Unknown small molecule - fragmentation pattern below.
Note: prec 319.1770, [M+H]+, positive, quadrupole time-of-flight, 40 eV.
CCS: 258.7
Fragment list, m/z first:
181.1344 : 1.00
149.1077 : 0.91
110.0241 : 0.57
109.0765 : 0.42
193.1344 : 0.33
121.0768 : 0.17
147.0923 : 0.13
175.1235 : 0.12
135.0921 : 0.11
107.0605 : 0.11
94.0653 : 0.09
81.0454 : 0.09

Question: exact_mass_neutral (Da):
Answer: 318.1692
Question: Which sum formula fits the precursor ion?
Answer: C16H23N4O3+
Question: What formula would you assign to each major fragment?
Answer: 193.1344 C11H17N2O+, 181.1344 C10H17N2O+, 175.1235 C11H15N2+, 149.1077 C9H13N2+, 147.0923 C9H11N2+, 121.0768 C7H9N2+, 110.0241 C5H4NO2+, 109.0765 C6H9N2+
Question: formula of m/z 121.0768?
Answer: C7H9N2+
Question: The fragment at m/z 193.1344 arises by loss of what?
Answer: C5H6N2O2
Question: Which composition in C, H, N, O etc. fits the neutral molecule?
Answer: C16H22N4O3
Question: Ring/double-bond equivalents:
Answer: 8
Question: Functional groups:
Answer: amide, pyrazole
Question: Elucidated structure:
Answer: CCn1cc(C2OCCCC2CNC(=O)c2ncoc2C)cn1
